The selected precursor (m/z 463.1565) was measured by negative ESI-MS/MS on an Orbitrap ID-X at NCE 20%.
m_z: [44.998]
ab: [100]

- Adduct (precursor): [M+HCOO]-
- Monoisotopic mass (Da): 418.1590
- Formula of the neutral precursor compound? C17H17F3N10
- Functional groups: piperazine, pyrimidine, trifluoromethyl
- Resolved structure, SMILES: Cc1nc2ncnn2c(N2CCN(c3ccc4nnc(C(F)(F)F)n4n3)CC2)c1C
